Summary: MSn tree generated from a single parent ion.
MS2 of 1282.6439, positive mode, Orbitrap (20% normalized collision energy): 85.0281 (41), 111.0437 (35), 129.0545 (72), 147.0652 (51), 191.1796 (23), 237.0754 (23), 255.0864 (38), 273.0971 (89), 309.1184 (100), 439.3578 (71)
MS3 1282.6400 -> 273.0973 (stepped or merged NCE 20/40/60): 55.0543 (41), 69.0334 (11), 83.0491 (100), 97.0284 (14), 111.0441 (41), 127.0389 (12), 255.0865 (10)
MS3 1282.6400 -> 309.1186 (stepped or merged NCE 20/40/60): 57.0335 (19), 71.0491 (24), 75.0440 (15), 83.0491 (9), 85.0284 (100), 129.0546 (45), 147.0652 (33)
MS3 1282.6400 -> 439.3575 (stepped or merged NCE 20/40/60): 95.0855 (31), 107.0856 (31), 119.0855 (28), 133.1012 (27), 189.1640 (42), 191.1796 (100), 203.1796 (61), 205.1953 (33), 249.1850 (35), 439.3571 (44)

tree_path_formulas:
C60H100NO28+ -(C48H83NO21)-> C12H17O7+
C60H100NO28+ -(C48H79NO19)-> C12H21O9+
Identify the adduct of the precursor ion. [M+NH4]+. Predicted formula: C60H96O28. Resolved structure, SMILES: CC1OC(OC2C(CO)OC(OCC3OC(OC(=O)C45CCC(C)(C)CC4C4=CCC6C7(C)CCC(OC8OC(C(=O)O)C(O)C(OC9OC(CO)C(O)C(O)C9O)C8O)C(C)(C)C7CCC6(C)C4(C)CC5)C(O)C(O)C3O)C(O)C2O)C(O)C(O)C1O.
